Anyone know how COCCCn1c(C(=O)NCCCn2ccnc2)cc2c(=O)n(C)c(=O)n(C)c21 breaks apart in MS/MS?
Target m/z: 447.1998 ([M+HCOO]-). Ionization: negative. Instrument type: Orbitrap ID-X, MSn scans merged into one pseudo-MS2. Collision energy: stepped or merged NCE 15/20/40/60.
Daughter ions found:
Abundant (> 30 %): 329.136, 401.194, 178.062 | Less abundant (5–30 %): 163.038, 369.168, 67.030, 261.099 | Low abundance (≤ 5 %): 177.054, 233.067, 221.068, 44.998
